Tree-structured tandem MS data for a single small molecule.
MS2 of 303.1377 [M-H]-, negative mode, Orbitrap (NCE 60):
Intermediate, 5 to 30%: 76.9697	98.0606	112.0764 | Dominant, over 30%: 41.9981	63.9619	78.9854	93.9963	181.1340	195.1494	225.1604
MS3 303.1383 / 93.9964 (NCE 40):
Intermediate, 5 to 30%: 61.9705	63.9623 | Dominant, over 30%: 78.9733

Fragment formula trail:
C13H23N2O4S-, minus C12H19NO2 gives CH4NO2S-
Provide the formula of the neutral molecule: C13H24N2O4S. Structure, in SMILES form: CC1CC(C(=O)NC2CCCN(S(C)(=O)=O)C2)CCO1.
